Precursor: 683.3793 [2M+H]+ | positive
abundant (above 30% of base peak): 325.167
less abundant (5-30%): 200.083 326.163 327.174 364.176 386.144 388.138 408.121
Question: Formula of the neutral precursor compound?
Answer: C18H23N5O2
Question: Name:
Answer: 2-(N-cyclopentyl-1-{3-[(1-methyl-1H-pyrazol-4-yl)amino]phenyl}formamido)acetamide
Question: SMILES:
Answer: NC(=O)CN(C(=O)c1cccc(Nc2cnn(C)c2)c1)C1CCCC1
Question: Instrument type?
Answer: Bruker timsTOF Pro 2
Question: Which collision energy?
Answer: 40 eV
Question: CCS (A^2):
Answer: 256.2
